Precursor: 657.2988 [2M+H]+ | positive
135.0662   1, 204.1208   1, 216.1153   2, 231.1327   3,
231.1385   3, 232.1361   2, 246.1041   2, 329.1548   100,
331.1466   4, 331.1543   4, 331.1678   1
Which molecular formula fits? C16H20N6S. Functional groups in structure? tertiary amine; piperazine; thiophene. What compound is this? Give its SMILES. n12nc(N3CCN(CCc4cccs4)CC3)ccc1nnc2C. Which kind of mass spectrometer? Bruker timsTOF Pro 2. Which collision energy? stepped 20/40/60 eV. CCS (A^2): 290.4.
